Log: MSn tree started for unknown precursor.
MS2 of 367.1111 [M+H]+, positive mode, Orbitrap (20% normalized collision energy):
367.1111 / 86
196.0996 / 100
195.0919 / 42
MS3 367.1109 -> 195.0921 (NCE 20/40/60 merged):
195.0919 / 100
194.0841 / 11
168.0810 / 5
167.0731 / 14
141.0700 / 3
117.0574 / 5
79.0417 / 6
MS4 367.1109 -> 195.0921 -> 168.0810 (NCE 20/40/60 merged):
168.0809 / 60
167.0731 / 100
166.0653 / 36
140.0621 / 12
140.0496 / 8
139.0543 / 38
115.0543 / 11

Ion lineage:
C20H19N2O3S+ -(C7H8O3S)-> C13H11N2+ -(CHN)-> C12H10N+
FORMULA	C20H18N2O3S
SMILES	COc1ccc(S(=O)(=O)Nc2ccccc2C=Cc2ccncc2)cc1
